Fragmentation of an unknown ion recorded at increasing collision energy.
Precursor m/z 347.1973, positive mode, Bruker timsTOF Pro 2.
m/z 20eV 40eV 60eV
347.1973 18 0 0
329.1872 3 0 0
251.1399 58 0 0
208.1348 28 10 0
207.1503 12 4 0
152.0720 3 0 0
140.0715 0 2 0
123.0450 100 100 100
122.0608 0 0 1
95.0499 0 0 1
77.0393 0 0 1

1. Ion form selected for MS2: [M+H]+
2. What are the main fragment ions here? 251.1399 C13H19N2O3+, 208.1348 C12H18NO2+, 207.1503 C12H19N2O+, 123.0450 C7H7O2+
3. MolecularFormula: C19H26N2O4
4. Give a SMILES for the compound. Cc1cc(C)oc1C(=O)NC(CNC(=O)c1oc(C)cc1C)C(C)C
